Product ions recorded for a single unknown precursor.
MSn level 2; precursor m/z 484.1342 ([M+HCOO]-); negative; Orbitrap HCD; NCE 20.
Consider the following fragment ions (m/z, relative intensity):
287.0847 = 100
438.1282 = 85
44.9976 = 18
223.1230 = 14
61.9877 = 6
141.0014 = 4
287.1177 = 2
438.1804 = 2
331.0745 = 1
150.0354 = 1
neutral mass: 439.1366
precursor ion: C24H23FN3O5S-
fragments: 438.1282 C23H21FN3O3S-, 223.1230 C15H15N2-, 141.0014 C6H5O2S-
neutral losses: CH2O2 (formic acid from the adduct) to 438.1282
formula: C23H22FN3O3S
rdbe: 14
groups: aniline nitrogen; sulfonamide; urea; benzene ring; aryl fluoride
smiles: O=C(NCc1ccc(F)cc1)Nc1ccc2c(c1)N(S(=O)(=O)c1ccccc1)CCC2
